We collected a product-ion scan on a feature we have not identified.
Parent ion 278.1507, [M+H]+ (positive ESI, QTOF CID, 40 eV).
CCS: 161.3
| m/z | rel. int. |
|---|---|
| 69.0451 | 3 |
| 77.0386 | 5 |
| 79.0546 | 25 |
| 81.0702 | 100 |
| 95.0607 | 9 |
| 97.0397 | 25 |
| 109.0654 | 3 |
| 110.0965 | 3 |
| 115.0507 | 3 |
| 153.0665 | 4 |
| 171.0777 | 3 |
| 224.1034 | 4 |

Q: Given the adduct [M+H]+, what is the neutral mass? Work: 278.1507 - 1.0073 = 277.1434 Da.
10 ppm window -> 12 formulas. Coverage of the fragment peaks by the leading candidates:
C14H19N3O3 +2.8 ppm, 100%
C9H20ClN7O +5.9 ppm, 94%
C8H20N7O2P +6.5 ppm, 98%
Highest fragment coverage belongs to C14H19N3O3, which deviates by +2.8 ppm and has RDBE 7.
Fragment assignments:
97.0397 C4H5N2O+, loss of C10H15NO2
95.0607 C5H7N2+, loss of C9H13NO3
81.0702 C6H9+, loss of C8H11N3O3
79.0546 C6H7+, loss of C8H13N3O3
77.0386 C6H5+, loss of C8H15N3O3
Observed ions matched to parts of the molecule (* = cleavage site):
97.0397 *Cc1nc(C)no1
81.0702 *C1CC=CCC1
79.0546 *C1CC=CCC1
This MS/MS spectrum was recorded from C1=CCC(C(=O)N2CC(OCc3nc(C)no3)C2)CC1, which has the formula C14H19N3O3.
